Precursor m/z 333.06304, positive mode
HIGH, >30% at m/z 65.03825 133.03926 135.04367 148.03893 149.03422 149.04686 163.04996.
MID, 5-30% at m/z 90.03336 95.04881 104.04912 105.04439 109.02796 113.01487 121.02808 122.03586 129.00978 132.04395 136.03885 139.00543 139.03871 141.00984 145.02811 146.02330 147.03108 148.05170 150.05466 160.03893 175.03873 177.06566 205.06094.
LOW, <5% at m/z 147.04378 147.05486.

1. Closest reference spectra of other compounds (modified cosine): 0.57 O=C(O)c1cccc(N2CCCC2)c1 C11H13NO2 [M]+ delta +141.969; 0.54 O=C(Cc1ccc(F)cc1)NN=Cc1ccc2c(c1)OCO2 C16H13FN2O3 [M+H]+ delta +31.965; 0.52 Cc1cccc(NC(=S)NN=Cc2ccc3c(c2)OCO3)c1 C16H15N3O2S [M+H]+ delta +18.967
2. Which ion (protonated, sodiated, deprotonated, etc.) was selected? [M+H]+
3. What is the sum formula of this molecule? C16H13ClN2O4
4. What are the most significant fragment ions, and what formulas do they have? 163.04996 C8H7N2O2+; 149.03422 C7H5N2O2+; 148.03893 C8H6NO2+; 141.00984 C7H6ClO+; 135.04367 C8H7O2+; 133.03926 C7H5N2O+; 121.02808 C7H5O2+; 65.03825 C5H5+
5. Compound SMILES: c1cc(Cl)cc(OCC(=O)NN=Cc2ccc3c(c2)OCO3)c1
6. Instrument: Orbitrap ID-X
7. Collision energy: 60% (normalized)
